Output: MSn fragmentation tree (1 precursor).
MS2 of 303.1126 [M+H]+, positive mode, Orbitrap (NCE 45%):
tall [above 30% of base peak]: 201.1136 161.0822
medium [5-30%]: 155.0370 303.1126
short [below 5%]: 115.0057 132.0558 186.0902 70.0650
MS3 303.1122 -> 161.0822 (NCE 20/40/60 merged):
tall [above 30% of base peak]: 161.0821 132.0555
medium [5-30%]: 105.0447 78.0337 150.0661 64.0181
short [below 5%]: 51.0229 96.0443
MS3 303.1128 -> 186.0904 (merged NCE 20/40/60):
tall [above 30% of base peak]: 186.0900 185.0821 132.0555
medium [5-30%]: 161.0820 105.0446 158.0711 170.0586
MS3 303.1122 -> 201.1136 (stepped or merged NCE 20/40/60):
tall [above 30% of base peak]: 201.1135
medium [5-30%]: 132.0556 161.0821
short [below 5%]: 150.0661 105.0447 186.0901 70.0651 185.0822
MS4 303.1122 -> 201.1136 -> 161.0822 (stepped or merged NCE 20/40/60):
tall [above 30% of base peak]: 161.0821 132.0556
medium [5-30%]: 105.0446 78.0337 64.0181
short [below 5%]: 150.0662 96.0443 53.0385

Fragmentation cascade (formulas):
C14H16ClN6+ -(C6H7ClN2)-> C8H9N4+
C14H16ClN6+ -(C4H6ClN2)-> C10H10N4+
C14H16ClN6+ -(C3H3ClN2)-> C11H13N4+ -(C3H4)-> C8H9N4+
What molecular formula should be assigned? C14H15ClN6
What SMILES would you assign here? Cn1ccc2c(N3CC(Cn4cc(Cl)cn4)C3)ncnc21
Which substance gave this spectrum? 4-chloro-1-[(1-{7-methyl-7H-pyrrolo[2,3-d]pyrimidin-4-yl}azetidin-3-yl)methyl]-1H-pyrazole
